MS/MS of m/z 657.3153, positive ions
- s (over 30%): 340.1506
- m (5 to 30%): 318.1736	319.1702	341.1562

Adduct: [2M+Na]+
Neutral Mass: 317.1627
Formula: C18H23NO4
Instrument: Bruker timsTOF Pro 2
Collision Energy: 40 eV
Ccs: 227.8
